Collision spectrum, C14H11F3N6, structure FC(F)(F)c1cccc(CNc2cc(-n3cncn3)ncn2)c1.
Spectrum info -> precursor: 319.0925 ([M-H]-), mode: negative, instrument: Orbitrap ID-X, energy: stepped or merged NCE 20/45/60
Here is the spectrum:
319.092,"100"
68.025,"32"
119.036,"13"
145.026,"12"
159.042,"9"
292.081,"8"
146.046,"7"
133.039,"4"
92.025,"3"
105.033,"3"
65.014,"3"
64.006,"2"
